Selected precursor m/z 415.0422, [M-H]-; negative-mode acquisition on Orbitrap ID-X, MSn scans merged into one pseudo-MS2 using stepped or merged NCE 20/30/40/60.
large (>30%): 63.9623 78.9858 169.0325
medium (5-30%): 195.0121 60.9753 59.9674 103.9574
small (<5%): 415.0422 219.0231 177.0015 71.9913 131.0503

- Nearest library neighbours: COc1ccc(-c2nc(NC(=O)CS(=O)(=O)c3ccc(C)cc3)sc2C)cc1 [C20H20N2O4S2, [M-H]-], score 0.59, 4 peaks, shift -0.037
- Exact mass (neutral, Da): 416.0501
- Formula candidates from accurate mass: C19H16N2O5S2 (-1.4 ppm), C12H13FN8O4S2 (+2.3 ppm), C18H14FN4O3PS (-3.2 ppm); 150 CHNOPSFCl formulas within 5 ppm
- Elemental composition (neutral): C19H16N2O5S2
- Which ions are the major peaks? 219.0231 C10H7N2O2S-, 195.0121 C9H7O3S-, 169.0325 C8H9O2S-, 103.9574 C2O3S-, 78.9858 CH3O2S-, 63.9623 O2S-, 60.9753 CHOS-, 59.9674 COS-
- SMILES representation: Cc1ccc(S(=O)(=O)CC(=O)Nc2nc(-c3ccc4c(c3)OCO4)cs2)cc1
